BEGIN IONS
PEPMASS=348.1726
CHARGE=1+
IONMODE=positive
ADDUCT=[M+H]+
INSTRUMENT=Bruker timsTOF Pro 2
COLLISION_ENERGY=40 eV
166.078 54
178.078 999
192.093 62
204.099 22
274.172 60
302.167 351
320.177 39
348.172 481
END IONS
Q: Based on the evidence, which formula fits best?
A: C18H22FN3O3
Q: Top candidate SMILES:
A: Cn1c(N2CCC(C3CCC(C(=O)O)O3)CC2)nc2c(F)cccc21
